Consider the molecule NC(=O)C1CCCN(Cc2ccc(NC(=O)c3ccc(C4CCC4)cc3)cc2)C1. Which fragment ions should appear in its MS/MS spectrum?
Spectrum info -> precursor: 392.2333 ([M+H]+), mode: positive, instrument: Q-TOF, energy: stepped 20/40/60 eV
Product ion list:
large, above 30% of base peak: 131.050 [C9H7O+] / 159.081 [C11H11O+] / 264.140 [C18H18NO+]
medium, 5-30%: 103.055 [C8H7+] / 129.103 [C6H13N2O+] / 392.234 [C24H30N3O2+]
Ion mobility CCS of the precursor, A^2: 214.0
